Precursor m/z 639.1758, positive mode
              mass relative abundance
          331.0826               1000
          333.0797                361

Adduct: [2M+Na]+
Formula: C15H17ClN2O3
Instrument: Bruker timsTOF Pro 2
Collision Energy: 40 eV
Ccs: 243.4
